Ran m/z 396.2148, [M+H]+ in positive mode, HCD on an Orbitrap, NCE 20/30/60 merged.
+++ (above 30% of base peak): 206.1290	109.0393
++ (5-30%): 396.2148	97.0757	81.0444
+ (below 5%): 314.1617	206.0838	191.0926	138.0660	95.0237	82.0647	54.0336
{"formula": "C20H25N7O2", "smiles": "Cc1cc(C)n(-c2cc(OCC3CCN(C(=O)c4cncn4C)CC3)ncn2)n1"}
